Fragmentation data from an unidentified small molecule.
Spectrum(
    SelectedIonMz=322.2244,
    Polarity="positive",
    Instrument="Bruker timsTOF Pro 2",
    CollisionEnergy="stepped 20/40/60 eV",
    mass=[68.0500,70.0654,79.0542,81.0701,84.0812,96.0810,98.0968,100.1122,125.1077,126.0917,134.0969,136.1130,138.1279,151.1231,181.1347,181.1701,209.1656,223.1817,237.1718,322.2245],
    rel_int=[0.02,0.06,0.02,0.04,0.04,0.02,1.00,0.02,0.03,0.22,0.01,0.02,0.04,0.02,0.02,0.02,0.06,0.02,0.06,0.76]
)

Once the [M+H]+ adduct is accounted for, M = 322.2244 - 1.0073 = 321.2171 Da.
10 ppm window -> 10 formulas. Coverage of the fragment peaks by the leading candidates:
C13H28FN5O3 -1.5 ppm, 89%
C16H27N5O2 +2.0 ppm, 96%
C14H32N3O3P -3.1 ppm, 86%
Looks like C16H27N5O2 is the answer: fragments fit, +2.0 ppm, RDBE 6.
Major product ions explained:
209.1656 C12H21N2O+, loss of C4H7N3O
126.0917 C7H12NO+, loss of C9H16N4O
125.1077 C7H13N2+, loss of C9H15N3O2
98.0968 C6H12N+, loss of C10H16N4O2
84.0812 C5H10N+, loss of C11H18N4O2
81.0701 C6H9+, loss of C10H19N5O2
70.0654 C4H8N+, loss of C12H20N4O2
Annotation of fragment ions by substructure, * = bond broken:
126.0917 *C(=O)CN(CC)C1CC1
98.0968 *CN(CC)C1CC1
84.0812 *N(CC)C1CC1
81.0701 *C1CCCCC1*
Pretty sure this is 2-[cyclopropyl(ethyl)amino]-N-[(1S,2R)-2-[4-(hydroxymethyl)-1H-1,2,3-triazol-1-yl]cyclohexyl]acetamide, C16H27N5O2, SMILES CCN(CC(=O)NC1CCCCC1n1cc(CO)nn1)C1CC1.
Any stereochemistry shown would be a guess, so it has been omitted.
